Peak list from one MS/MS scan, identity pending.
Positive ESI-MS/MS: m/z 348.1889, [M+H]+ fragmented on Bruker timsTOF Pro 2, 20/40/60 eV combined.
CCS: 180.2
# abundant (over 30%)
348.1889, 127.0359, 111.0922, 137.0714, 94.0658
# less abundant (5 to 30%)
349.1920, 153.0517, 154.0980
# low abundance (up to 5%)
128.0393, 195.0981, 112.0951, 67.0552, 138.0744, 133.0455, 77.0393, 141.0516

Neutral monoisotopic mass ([M+H]+): 348.1889 - 1.0073 = 347.1816 Da
35 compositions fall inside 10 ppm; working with C19H23F2N3O (+2.0 ppm; RDBE 9).
Fragment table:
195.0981 C12H13F2+, loss of C7H11N3O
154.0980 C7H12N3O+, loss of C12H12F2
153.0517 C9H7F2+, loss of C10H17N3O
137.0714 C7H9N2O+, loss of C12H15F2N
127.0359 C7H5F2+, loss of C12H19N3O
111.0922 C6H11N2+, loss of C13H13F2NO
67.0552 C5H7+, loss of C14H17F2N3O
Fragment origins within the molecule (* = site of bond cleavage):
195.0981 *CC1(c2c(F)cccc2F)CCCC1
154.0980 *NC(=O)N1CCC(C#N)CC1
137.0714 *C(=O)N1CCC(C#N)CC1
111.0922 *N1CCC(C#N)CC1
Our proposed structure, N#CC1CCN(C(=O)NCC2(c3c(F)cccc3F)CCCC2)CC1, matches the formula C19H23F2N3O.
